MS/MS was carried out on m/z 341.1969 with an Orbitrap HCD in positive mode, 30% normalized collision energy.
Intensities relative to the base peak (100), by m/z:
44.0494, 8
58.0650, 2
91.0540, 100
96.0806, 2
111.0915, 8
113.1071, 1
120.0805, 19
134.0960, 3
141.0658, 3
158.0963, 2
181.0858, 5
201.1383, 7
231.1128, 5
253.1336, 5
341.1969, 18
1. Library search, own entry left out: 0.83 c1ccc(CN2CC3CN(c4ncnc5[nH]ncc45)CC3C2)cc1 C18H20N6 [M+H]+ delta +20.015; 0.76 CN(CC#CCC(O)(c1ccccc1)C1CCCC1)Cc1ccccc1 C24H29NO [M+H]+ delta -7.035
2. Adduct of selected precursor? [M+H]+
3. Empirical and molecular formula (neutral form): C19H24N4O2
4. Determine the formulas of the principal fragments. 120.0805 C8H10N+, 111.0915 C6H11N2+, 91.0540 C7H7+
5. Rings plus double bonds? 10
6. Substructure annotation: tertiary amine, benzene ring, pyrrolidine, pyrimidine
7. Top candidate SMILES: Cn1c(N2CC3CN(Cc4ccccc4)CC3C2)cc(=O)n(C)c1=O
